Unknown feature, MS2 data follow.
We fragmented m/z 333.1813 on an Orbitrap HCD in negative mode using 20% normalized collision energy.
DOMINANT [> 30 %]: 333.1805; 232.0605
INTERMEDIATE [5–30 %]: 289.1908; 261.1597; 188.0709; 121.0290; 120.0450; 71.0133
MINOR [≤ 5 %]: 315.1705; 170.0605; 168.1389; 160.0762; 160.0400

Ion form [M-H]-; neutral M computed as 333.1813 + 1.0073 = 334.1886.
Against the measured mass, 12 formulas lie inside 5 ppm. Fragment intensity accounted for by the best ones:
C12H27N6O3P +1.1 ppm, 51%
C18H26N2O4 -2.0 ppm, 100%
C11H23FN8O3 +2.6 ppm, 51%
Highest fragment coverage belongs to C18H26N2O4, which deviates by -2.0 ppm and has RDBE 7.
Diagnostic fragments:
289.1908 C17H25N2O2-, loss of carbon dioxide (CO2)
261.1597 C15H21N2O2-, loss of C3H4O2
232.0605 C12H10NO4-, loss of C6H15N
188.0709 C11H10NO2-, loss of C7H15NO2
170.0605 C11H8NO-, loss of C7H17NO3
120.0450 C7H6NO-, loss of C11H19NO3
71.0133 C3H3O2-, loss of C15H22N2O2
Putative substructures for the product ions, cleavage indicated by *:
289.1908 *CCC(NC(=O)c1ccccc1)C(=O)N(CCC)CCC
261.1597 *C(NC(=O)c1ccccc1)C(=O)N(CCC)CCC
232.0605 *C(=O)C(CCC(=O)O)NC(=O)c1ccccc1
120.0450 *NC(=O)c1ccccc1
Identified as proglumide (C18H26N2O4); SMILES: CCCN(CCC)C(=O)C(CCC(=O)O)NC(=O)c1ccccc1
